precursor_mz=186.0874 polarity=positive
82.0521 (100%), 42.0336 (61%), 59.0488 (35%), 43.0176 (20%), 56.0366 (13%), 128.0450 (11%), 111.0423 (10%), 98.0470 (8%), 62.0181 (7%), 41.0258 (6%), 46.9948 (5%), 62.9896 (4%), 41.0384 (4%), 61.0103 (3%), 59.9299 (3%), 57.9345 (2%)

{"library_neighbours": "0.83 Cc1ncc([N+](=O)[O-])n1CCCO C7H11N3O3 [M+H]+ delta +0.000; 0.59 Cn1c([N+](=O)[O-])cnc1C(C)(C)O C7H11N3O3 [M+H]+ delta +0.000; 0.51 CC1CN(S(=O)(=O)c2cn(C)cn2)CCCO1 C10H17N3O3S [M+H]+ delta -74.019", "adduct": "[M+H]+", "candidate_formulas": "C7H11N3O3 (+0.4 ppm), C5H13F2N3S (+1.6 ppm)", "formula": "C7H11N3O3", "smiles": "n1cc([N+](=O)[O-])n(CC(C)O)c1C", "name": "Secnidazole", "instrument": "Orbitrap ID-X", "collision_energy": "NCE 60"}
